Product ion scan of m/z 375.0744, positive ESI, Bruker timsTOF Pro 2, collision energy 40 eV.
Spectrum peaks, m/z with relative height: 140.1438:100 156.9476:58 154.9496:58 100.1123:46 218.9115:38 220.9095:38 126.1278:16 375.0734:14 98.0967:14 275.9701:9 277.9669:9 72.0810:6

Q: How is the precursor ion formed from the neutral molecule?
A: [M+H]+
Q: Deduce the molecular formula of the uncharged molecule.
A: C15H23BrN2O2S
Q: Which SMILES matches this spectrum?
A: CC1CCN(C(C)CNS(=O)(=O)c2cccc(Br)c2)CC1
